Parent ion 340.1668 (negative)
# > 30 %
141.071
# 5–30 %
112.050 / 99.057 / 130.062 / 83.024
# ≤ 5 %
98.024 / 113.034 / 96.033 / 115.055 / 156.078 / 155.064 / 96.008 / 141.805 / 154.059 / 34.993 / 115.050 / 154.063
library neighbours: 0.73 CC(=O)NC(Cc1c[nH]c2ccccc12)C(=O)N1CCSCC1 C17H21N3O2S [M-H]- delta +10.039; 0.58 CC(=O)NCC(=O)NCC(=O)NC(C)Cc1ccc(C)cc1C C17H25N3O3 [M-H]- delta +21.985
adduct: [M-H]-
formula: C19H23N3O3
smiles: c12ccccc1ccc(CC(C)NC(=O)CNC(=O)CNC(C)=O)c2
instrument: Bruker timsTOF Pro 2
collision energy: 60 eV
ccs: 193.7
